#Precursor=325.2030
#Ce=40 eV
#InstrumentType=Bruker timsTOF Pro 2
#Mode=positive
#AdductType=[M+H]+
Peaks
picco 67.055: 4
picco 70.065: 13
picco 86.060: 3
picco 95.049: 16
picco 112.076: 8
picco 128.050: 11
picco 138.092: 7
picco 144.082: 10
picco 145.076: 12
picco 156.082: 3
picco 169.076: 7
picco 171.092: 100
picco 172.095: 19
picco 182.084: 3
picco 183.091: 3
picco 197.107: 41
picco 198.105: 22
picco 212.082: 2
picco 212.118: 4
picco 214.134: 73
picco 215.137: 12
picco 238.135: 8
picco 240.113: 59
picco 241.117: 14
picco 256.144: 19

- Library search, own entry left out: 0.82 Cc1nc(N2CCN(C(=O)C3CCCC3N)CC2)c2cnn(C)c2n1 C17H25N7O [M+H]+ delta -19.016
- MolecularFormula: C19H24N4O
- Groups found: amide; primary amine; benzene ring; pyridine; piperazine
- Structure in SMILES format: NC1(CC(=O)N2CCN(c3ccc4ccccc4n3)CC2)CCC1
- Name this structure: 2-(1-aminocyclobutyl)-1-[4-(quinolin-2-yl)piperazin-1-yl]ethan-1-one
